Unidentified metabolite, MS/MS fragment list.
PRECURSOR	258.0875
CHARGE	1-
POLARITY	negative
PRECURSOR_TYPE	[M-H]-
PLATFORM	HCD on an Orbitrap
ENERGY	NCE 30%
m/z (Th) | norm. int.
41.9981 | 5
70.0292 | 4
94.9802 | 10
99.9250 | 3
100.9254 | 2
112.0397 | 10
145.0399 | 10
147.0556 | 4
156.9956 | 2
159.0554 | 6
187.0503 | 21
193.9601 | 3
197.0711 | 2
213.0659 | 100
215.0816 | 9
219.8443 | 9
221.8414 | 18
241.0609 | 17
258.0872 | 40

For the [M-H]- case the neutral comes to 258.0875 + 1.0073 = 259.0948 Da.
Only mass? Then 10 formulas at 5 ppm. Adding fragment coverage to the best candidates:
C7H14N7O2P +0.5 ppm, 23%
C8H13F4N3O2 +1.5 ppm, 8%
C13H13N3O3 -3.5 ppm, 80%
Fragments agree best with C13H13N3O3, which has 9 rings plus double bonds and a -3.5 ppm error.
Proposed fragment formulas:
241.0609 C13H9N2O3-, loss of ammonia (H3N)
215.0816 C12H11N2O2-, loss of isocyanic acid (CHNO)
213.0659 C12H9N2O2-, loss of formamide (or NH3 + CO) (CH3NO)
187.0503 C10H7N2O2-, loss of C3H5NO
159.0554 C9H7N2O-, loss of C4H5NO2
145.0399 C8H5N2O-, loss of C5H7NO2
112.0397 C5H6NO2-, loss of C8H6N2O
Conclusion: Lenalidomide, C13H13N3O3, Nc1cccc2c1CN(C1CCC(=O)NC1=O)C2=O.
Stereo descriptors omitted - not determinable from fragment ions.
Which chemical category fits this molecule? Isoindolines
